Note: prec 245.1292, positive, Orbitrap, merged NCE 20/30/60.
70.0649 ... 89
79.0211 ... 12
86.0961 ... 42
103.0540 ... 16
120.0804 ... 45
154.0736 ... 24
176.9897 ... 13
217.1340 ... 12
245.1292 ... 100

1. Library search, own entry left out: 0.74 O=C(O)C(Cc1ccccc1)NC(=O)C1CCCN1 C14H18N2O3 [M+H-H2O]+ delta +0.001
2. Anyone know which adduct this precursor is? [M+H]+
3. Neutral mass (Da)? 244.1212
4. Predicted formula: C14H16N2O2
5. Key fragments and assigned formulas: 154.0736 C7H10N2O2+; 120.0804 C8H10N+; 70.0649 C4H8N+
6. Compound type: Amino acids, peptides, and analogues
7. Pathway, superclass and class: Amino acids and Peptides; Small peptides
8. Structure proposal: c1ccccc1CC1NC(=O)C2CCCN2C1=O
